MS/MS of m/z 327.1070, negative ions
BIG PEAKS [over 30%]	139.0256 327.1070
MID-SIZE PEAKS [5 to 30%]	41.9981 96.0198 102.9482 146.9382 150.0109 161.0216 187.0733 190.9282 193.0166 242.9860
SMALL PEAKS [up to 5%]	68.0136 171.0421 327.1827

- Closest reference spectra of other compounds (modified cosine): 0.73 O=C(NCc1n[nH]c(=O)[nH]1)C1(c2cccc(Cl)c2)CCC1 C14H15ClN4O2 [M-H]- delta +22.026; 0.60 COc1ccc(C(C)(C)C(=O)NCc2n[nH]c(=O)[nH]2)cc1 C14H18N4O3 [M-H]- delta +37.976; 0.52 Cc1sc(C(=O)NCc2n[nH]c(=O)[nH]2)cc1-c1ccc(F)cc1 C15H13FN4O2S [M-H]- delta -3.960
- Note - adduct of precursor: [M-H]-
- Deduce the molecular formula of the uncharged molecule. C14H15F3N4O2
- Assigned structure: CC(C)(C(=O)NCc1n[nH]c(=O)[nH]1)c1cccc(C(F)(F)F)c1
- Known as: 2-methyl-N-[(5-oxo-4,5-dihydro-1H-1,2,4-triazol-3-yl)methyl]-2-[3-(trifluoromethyl)phenyl]propanamide
- Which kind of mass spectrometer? Orbitrap ID-X
- CE: stepped or merged NCE 20/30/45/60
